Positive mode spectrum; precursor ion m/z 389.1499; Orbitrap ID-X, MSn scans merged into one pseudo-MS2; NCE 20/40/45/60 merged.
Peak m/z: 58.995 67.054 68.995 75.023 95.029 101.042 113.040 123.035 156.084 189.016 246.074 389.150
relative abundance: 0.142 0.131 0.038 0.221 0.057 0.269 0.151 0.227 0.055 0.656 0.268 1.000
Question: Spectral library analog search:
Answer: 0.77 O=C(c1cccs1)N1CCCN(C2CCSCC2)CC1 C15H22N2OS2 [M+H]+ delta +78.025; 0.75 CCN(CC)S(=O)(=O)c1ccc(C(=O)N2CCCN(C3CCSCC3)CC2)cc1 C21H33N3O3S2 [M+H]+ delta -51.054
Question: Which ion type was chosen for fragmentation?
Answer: [M+H]+
Question: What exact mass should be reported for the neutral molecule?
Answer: 388.1432
Question: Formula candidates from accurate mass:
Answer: C18H23F3N2O2S (-1.6 ppm), C10H23Cl2FN10O (+2.3 ppm), C18H29ClN2OS2 (+4.2 ppm); 64 CHNOPSFCl formulas within 5 ppm
Question: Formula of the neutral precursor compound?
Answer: C18H23F3N2O2S
Question: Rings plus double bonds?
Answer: 7
Question: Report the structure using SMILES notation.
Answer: C1CCN(C2CCSCC2)CCN1C(=O)c1ccc(OC(F)(F)F)cc1
